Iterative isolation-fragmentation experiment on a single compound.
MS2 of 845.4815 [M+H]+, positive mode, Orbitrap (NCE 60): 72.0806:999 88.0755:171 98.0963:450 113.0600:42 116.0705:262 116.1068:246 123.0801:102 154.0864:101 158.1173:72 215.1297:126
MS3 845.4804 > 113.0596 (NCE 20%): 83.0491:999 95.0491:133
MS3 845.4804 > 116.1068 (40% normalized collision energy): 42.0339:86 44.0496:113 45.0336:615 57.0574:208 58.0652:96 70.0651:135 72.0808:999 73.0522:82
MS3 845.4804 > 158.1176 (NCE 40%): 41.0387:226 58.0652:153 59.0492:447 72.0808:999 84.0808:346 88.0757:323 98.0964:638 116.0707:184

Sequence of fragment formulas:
C43H66FN6O10+ -(C37H57FN6O8)-> C6H9O2+
C43H66FN6O10+ -(C37H52FN5O9)-> C6H14NO+
C43H66FN6O10+ -(C35H50FN5O8)-> C8H16NO2+
Formula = C43H65FN6O10
Smiles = CCC1OC(=O)C(C)(F)C(=O)C(C)C(OC2OC(C)CC(N(C)C)C2O)C(C)(OC)CC(C)C(=O)C(C)C2N(CCCCn3cc(-c4cccc(N)c4)nn3)C(=O)OC12C
Name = Solithromycin
